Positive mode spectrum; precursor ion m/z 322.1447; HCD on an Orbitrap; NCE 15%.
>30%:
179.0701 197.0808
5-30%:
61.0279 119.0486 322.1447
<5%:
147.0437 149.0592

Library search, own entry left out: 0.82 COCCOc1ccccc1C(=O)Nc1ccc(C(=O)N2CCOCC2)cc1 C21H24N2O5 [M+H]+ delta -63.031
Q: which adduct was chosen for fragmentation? [M+H]+
What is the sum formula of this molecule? C20H19NO3
Rings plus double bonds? 12
Functional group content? amide, methoxy, benzene ring
Connectivity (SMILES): COCCOc1ccccc1C(=O)Nc1cccc2ccccc12
Identity: 2-(2-methoxyethoxy)-N-(1-naphthyl)benzamide
